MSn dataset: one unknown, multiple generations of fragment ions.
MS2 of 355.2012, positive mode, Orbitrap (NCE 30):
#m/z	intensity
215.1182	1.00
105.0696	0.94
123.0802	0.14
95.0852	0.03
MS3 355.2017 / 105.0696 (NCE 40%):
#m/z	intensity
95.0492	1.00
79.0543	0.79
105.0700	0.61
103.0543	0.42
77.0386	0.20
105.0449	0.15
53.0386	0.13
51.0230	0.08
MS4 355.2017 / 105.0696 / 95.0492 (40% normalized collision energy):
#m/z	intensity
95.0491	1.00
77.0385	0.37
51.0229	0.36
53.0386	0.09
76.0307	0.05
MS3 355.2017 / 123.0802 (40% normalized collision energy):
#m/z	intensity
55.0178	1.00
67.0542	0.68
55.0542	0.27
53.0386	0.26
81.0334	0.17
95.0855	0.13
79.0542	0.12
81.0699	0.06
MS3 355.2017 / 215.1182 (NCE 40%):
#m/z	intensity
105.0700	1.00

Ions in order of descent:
C21H27N2O3+, minus C13H18N2O3 gives C8H9+
C21H27N2O3+, minus C13H16N2O2 gives C8H11O+
C21H27N2O3+, minus C8H12O2 gives C13H15N2O+
adduct: [M+H]+
formula: C21H26N2O3
smiles: Cc1ccc(Cn2cccc(NC(=O)CC3(O)CCCCC3)c2=O)cc1
